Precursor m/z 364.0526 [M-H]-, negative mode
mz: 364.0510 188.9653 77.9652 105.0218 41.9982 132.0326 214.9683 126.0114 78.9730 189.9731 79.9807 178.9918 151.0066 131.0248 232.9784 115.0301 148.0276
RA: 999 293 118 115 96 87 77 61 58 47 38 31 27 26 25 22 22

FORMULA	C16H16ClN3O3S
DIAGNOSTIC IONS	41.9982 = cyanate
SMILES	c1cccc2c1CC(C)N2NC(=O)c1ccc(Cl)c(S(N)(=O)=O)c1
NAME	Indapamide
INSTRUMENT	Orbitrap ID-X, MSn scans merged into one pseudo-MS2
COLLISION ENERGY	merged NCE 20/40/45/60
